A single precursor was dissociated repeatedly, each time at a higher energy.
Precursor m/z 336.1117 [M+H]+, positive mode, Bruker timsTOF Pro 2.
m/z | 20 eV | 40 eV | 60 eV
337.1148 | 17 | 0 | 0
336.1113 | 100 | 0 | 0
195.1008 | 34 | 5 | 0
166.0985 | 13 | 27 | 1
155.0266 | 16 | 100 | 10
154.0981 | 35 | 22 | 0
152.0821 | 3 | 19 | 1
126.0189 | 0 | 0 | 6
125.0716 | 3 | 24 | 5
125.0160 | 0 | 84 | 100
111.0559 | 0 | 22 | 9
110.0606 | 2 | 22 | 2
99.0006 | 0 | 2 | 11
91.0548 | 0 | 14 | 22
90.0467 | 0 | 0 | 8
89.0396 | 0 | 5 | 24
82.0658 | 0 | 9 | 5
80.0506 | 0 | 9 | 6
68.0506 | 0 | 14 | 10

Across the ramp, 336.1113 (C16H19ClN3O3+) is the base peak at the low end and 125.0160 (C7H6Cl+) at the high end.
- Propose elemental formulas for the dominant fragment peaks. 155.0266 C8H8ClO+; 154.0981 C7H12N3O+; 152.0821 C7H10N3O+; 125.0716 C6H9N2O+; 125.0160 C7H6Cl+; 111.0559 C5H7N2O+; 110.0606 C6H8NO+; 99.0006 C5H4Cl+
- What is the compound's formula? C16H18ClN3O3
- Identify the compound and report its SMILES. c1cc(Cl)cc(C)c1OCC(=O)N1CCC(c2nc(C)no2)C1
